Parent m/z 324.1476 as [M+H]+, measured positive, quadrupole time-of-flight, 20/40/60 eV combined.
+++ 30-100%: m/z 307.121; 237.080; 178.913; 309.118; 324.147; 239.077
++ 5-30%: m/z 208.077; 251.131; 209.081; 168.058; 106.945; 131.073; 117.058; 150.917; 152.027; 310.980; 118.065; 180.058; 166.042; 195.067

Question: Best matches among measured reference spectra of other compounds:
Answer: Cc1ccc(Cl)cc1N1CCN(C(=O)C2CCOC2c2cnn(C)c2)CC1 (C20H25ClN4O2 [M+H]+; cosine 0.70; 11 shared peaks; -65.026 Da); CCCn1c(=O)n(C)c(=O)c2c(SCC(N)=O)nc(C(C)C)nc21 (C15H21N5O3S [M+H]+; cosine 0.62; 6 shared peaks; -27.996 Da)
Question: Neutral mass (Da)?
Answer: 323.1401
Question: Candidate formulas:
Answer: C13H25NO6S (+0.2 ppm), C16H22ClN3O2 (+0.8 ppm), C15H22N3O3P (+1.4 ppm), C9H21N7O4S (+8.5 ppm); 35 CHNOPSFCl formulas within 10 ppm
Question: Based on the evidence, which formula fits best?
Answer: C16H22ClN3O2
Question: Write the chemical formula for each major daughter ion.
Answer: 307.121 C16H20ClN2O2+; 251.131 C14H20ClN2+; 237.080 C12H14ClN2O+
Question: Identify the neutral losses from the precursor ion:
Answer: H3N (ammonia) to 307.121
Question: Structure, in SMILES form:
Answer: Cc1c(Cl)cccc1N1CCN(C(=O)C(C)(C)C(N)=O)CC1
